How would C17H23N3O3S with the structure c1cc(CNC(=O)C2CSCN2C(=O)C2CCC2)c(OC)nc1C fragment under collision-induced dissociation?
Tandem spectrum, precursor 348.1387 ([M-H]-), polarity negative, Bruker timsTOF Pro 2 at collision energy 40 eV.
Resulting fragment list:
m=233.130 h=100
m=237.071 h=45
m=220.109 h=43
m=124.077 h=41
m=116.017 h=22
m=194.065 h=10
m=142.033 h=9
m=135.056 h=4
m=177.067 h=4
m=96.047 h=4
m=108.046 h=3
m=161.070 h=3
m=122.060 h=3
m=164.016 h=3
